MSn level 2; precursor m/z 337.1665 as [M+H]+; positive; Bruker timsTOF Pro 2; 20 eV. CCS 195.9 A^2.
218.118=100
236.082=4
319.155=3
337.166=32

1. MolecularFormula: C19H20N4O2
2. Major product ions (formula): 319.155 C19H19N4O+, 236.082 C14H10N3O+, 218.118 C13H16NO2+
3. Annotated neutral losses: H2O (water) to 319.155
4. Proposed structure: CC(C)C(=O)N(C)Cc1ccc(C(=O)Nc2ccc(C#N)cn2)cc1
